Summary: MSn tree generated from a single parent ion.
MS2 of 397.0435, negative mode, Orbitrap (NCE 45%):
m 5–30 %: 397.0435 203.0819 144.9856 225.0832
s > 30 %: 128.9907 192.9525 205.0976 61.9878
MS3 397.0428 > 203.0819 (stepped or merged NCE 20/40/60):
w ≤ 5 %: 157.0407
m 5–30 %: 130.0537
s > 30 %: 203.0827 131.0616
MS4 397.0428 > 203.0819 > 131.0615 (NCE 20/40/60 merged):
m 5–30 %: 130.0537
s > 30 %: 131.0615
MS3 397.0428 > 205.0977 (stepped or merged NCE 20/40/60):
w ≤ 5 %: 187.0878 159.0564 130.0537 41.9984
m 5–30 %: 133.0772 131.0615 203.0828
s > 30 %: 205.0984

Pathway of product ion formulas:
C17H15ClFN2O4S- -(C6H4ClFO2S)-> C11H11N2O2- -(C3H4O2)-> C8H7N2-
C17H15ClFN2O4S- -(C6H2ClFO2S)-> C11H13N2O2-
1. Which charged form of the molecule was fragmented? [M-H]-
2. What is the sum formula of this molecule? C17H16ClFN2O4S
3. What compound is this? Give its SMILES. c1(Cl)ccc(F)cc1S(=O)(=O)Nc1cccc2c1CCN2C(=O)COC
